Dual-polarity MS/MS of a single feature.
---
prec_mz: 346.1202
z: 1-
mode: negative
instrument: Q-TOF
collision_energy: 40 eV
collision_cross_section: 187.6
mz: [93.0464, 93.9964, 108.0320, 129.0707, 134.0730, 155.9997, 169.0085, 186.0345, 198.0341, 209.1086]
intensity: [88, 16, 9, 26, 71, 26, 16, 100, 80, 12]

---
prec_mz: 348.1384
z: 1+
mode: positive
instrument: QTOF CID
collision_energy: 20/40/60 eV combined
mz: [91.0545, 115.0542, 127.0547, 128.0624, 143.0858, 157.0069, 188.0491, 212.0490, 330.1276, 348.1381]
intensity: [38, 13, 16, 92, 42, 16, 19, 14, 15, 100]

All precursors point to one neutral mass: 347.1275 from 346.1202 as [M-H]-, 347.1311 from 348.1384 as [M+H]+.
{"formula": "C17H21N3O3S", "fragments": "from the [M-H]- precursor, 198.0341 C7H8N3O2S-; 186.0345 C6H8N3O2S-; 155.9997 C5H4N2O2S-; 129.0707 C10H9-; 93.0464 C5H5N2-", "smiles": "CNS(=O)(=O)c1ccc(NCC2(c3ccccc3)CC(O)C2)nc1"}
